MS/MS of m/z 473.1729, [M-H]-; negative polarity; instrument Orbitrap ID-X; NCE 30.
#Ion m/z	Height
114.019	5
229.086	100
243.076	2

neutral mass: 474.1791
candidate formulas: C13H32ClN10O3PS (-0.8 ppm), C27H26N2O6 (+2.3 ppm), C16H30F3N6O3PS (+2.5 ppm), C15H32ClF4N4O4P (+3.4 ppm), C27H27ClN4O2 (-4.4 ppm); 146 CHNOPSFCl formulas within 5 ppm
formula: C27H26N2O6
fragments: 229.086 C14H13O3-
smiles: Cc1c(OCC(=O)NC(Cc2c[nH]c3ccccc23)C(=O)O)ccc2c3c(c(=O)oc12)CCCC3
name: EiM07-17243
